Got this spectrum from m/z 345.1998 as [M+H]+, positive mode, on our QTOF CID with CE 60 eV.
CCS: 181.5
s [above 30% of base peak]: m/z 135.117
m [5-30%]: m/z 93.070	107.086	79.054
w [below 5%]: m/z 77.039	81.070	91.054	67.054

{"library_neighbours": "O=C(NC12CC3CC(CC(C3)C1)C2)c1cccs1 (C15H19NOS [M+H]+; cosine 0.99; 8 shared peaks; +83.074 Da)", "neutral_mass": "344.1922", "formula": "C20H28N2OS", "precursor_ion": "C20H29N2OS+", "fragments": "135.117 C10H15+, 107.086 C8H11+, 93.070 C7H9+", "smiles": "Cc1csc(C2CCN(C(=O)C34CC5CC(CC(C5)C3)C4)CC2)n1"}
